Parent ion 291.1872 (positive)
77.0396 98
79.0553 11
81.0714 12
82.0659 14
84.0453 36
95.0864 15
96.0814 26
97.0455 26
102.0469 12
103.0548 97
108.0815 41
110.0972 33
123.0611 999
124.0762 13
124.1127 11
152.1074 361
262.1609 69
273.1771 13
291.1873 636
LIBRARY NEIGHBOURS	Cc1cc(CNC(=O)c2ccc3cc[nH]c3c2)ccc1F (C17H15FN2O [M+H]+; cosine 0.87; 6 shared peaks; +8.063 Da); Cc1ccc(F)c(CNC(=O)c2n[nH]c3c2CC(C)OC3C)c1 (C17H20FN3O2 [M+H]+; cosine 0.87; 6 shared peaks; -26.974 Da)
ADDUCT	[M+H]+
FORMULA	C17H23FN2O
RDBE	7
SMILES	Cc1cc(CNC(=O)C2CC2C2CCNCC2)ccc1F
INSTRUMENT	Bruker timsTOF Pro 2
COLLISION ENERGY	stepped 20/40/60 eV
CCS	176.2
